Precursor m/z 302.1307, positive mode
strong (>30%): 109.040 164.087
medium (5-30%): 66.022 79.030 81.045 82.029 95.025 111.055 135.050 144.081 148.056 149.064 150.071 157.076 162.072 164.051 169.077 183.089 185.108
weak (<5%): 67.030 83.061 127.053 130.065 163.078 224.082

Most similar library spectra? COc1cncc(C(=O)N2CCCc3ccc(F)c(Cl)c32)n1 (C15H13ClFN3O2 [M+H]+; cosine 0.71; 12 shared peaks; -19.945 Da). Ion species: [M+H]+. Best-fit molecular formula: C16H16FN3O2. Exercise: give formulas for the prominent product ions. 164.087 C10H11FN+; 149.064 C9H8FN+; 148.056 C9H7FN+. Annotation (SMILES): COc1cncc(C(=O)N2CCCc3c(C)ccc(F)c32)n1. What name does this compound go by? 8-fluoro-1-(6-methoxypyrazine-2-carbonyl)-5-methyl-1,2,3,4-tetrahydroquinoline. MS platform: Bruker timsTOF Pro 2. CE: 60 eV. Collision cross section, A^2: 166.2.
